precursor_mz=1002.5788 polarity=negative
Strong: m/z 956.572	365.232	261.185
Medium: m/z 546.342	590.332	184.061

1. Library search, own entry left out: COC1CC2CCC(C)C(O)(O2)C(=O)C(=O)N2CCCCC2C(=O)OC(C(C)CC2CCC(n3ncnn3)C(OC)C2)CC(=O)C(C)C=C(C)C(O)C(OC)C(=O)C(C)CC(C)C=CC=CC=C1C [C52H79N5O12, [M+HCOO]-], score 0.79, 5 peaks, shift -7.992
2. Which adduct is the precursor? [M+HCOO]-
3. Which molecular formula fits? C53H83NO14
4. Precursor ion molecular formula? C54H84NO16-
5. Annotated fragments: 956.572 C53H82NO14-
6. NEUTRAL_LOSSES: CH2O2 (formic acid from the adduct) to 956.572
7. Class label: Phenylpropanoids and polyketides / Macrolide lactams
8. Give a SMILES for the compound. COC1CC2CCC(C)C(O)(O2)C(=O)C(=O)N2CCCCC2C(=O)OC(C(C)CC2CCC(OCCO)C(OC)C2)CC(=O)C(C)C=C(C)C(O)C(OC)C(=O)C(C)CC(C)C=CC=CC=C1C
9. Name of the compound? 001, RAD
10. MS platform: Orbitrap ID-X
11. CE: 15% (normalized)
